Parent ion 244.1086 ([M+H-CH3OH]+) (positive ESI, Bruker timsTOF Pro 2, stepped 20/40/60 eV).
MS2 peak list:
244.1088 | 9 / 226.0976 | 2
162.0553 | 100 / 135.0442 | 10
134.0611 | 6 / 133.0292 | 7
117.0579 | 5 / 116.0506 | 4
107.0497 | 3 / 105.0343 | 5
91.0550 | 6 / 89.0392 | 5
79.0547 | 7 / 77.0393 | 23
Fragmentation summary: 162.0553 C9H8NO2+; 135.0442 C8H7O2+; 133.0292 C8H5O2+; 79.0547 C6H7+; 77.0393 C6H5+. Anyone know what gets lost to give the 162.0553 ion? C4H6N2. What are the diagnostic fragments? 105.0343 = benzoyl; 91.0550 = benzyl/tropylium; 77.0393 = phenyl. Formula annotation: C14H17N3O3. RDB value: 8. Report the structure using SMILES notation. COCc1cc(NCc2c[nH]nc2C)cc(C(=O)O)c1.
